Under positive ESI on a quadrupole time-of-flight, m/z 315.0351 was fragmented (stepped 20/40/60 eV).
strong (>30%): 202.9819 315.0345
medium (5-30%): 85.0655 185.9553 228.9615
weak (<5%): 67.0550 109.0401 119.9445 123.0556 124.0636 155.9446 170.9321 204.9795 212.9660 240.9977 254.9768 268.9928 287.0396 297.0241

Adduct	[M+H]+
Formula	C12H15BrN2O3
Groups	amide, methoxy, pyridine, aryl bromide
Smiles	COc1cc(NC(=O)C2CCCCO2)ncc1Br
